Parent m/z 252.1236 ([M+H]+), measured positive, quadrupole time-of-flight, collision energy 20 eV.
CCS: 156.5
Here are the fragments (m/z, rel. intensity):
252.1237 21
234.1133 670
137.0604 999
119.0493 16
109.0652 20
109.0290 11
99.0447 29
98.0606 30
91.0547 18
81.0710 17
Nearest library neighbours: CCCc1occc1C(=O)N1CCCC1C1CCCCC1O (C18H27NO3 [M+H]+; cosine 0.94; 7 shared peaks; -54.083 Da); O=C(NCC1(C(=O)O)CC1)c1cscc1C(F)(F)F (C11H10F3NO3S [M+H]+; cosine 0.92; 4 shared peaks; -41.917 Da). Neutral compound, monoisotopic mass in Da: 251.1158. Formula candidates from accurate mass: C13H17NO4 (+2.3 ppm), C10H18FNO5 (-2.3 ppm), C14H13N5 (-3.1 ppm); 9 CHNOPSFCl formulas within 10 ppm. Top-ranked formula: C13H17NO4. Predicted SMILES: c1(C(=O)NC2CC(C(=O)O)C2)occc1C(C)C.
